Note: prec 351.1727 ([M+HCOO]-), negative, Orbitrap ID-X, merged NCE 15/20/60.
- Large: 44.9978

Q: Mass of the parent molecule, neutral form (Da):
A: 306.1744
Q: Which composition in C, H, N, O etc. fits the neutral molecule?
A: C17H23FN2O2
Q: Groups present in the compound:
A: amide; benzene ring; piperidine; aryl fluoride
Q: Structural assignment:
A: C1CN(C(=O)c2ccccc2F)CCC1C(=O)NCCCC
Q: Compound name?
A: N-butyl-1-(2-fluorobenzoyl)piperidine-4-carboxamide
